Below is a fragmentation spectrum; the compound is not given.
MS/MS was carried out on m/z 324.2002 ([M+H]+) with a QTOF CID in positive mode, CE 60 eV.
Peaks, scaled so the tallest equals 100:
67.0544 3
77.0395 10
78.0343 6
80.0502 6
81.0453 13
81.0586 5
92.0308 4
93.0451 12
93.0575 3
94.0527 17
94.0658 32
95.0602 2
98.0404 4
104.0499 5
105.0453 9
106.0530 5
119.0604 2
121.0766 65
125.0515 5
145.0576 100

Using [M+H]+, the arithmetic 324.2002 - 1.0073 gives 323.1929 Da for M.
The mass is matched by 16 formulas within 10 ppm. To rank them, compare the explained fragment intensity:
C16H23F2N5 +2.4 ppm, 100%
C15H25N5O3 -8.7 ppm, 96%
C13H24F3N5O -1.1 ppm, 68%
C13H27F2N5S -8.0 ppm, 63%
C9H26N9O2P -5.5 ppm, 62%
Alternative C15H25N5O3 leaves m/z 125.0515 unexplained; C16H23F2N5 annotates it as C6H6FN2+.
Highest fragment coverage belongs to C16H23F2N5, which deviates by +2.4 ppm and has RDBE 7.
Diagnostic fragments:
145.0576 C6H7F2N2+, loss of C10H17N3
121.0766 C7H9N2+, loss of C9H15F2N3
105.0453 C6H5N2+, loss of C10H19F2N3
104.0499 C7H6N+, loss of C9H18F2N4
94.0658 C6H8N+, loss of C10H16F2N4
93.0451 C5H5N2+, loss of C11H19F2N3
81.0453 C4H5N2+, loss of C12H19F2N3
80.0502 C5H6N+, loss of C11H18F2N4
78.0343 C5H4N+, loss of C11H20F2N4
Substructure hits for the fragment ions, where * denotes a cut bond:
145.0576 *Cc1cnn(CC(F)F)c1
105.0453 *c1cnn(C(C)C)c1*
93.0451 *Cc1cnn(C*)c1
Result: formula C16H23F2N5, SMILES CC(C)n1ncc2c1C(NCc1cnn(CC(F)F)c1)CCC2
